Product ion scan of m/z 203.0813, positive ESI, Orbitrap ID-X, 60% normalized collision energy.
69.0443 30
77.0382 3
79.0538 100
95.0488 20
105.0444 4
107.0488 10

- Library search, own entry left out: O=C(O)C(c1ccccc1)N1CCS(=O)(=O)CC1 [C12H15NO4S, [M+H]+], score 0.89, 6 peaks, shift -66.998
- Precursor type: [M+H]+
- Possible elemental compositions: C11H10N2O2 (-1.0 ppm), C8H14ClF3 (+2.0 ppm), C6H11ClN6 (+3.2 ppm)
- State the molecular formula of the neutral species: C11H10N2O2
- Interpreted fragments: 107.0488 C7H7O+, 79.0538 C6H7+, 77.0382 C6H5+, 69.0443 C3H5N2+
- Identify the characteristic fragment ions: 77.0382 = phenyl
- Annotated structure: OC(=O)C(c1ccccc1)n1cccn1
- Library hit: 2-phenyl-2-(1H-pyrazol-1-yl)acetic acid
